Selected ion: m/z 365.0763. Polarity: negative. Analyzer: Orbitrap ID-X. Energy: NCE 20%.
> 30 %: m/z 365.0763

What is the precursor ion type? [M-H]-
From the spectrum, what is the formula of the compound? C20H15FN2O2S
Formula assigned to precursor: C20H14FN2O2S-
